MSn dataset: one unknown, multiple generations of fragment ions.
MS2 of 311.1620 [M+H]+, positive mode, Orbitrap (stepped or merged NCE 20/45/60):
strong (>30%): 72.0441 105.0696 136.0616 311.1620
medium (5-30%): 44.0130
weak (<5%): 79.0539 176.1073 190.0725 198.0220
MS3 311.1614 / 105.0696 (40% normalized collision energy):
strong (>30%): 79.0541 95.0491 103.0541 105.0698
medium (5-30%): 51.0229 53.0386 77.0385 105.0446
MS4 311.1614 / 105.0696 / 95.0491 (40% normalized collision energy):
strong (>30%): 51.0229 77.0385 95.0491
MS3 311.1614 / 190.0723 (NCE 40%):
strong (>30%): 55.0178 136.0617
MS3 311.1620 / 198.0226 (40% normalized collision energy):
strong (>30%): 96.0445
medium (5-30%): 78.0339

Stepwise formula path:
C16H19N6O+, minus C8H10N6O gives C8H9+
C16H19N6O+, minus C8H11N gives C8H8N5O+
1. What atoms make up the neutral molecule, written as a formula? C16H18N6O
2. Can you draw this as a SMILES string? CC(NC(=O)CCn1cnc2c(N)ncnc21)c1ccccc1
